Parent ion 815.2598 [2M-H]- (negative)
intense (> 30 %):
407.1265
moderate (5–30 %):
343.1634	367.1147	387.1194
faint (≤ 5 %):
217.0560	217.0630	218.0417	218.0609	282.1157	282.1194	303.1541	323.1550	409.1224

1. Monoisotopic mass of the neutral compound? 408.1331
2. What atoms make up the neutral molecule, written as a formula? C17H23F3N2O4S
3. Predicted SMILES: CC(C)C(O)C1(CNS(=O)(=O)c2ccc(C(=O)NCC(F)(F)F)cc2)CC1
4. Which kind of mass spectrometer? Bruker timsTOF Pro 2
5. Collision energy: 60 eV
6. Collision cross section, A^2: 268.8
